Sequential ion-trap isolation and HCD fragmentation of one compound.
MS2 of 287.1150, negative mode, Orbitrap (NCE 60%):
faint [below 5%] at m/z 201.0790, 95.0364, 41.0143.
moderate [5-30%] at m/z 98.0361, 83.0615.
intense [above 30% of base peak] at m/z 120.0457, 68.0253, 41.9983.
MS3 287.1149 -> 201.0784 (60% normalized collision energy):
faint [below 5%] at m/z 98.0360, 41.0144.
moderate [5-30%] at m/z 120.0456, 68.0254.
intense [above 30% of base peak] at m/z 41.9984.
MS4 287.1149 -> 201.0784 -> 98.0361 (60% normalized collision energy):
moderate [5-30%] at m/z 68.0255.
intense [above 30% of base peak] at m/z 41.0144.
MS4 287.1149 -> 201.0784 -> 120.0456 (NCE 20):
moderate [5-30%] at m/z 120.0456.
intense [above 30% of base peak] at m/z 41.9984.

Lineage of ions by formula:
C14H15N4O3- -(C4H6O2)-> C10H9N4O- -(C3H3N3)-> C7H6NO-
ADDUCT: [M-H]-
FORMULA: C14H16N4O3
SMILES: CC(C)n1ncnc1CNC(=O)c1cccc(C(=O)O)c1
